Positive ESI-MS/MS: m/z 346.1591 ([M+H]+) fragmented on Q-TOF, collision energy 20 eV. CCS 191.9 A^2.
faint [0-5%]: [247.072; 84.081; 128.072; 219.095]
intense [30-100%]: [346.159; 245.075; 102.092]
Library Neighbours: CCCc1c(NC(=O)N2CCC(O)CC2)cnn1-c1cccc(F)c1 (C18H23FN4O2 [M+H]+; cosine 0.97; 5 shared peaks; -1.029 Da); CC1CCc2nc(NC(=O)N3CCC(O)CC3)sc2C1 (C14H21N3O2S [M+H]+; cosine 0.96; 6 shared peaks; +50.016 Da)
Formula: C18H23N3O2S
Smiles: Cc1cccc(Cc2sc(NC(=O)N3CCC(O)CC3)nc2C)c1
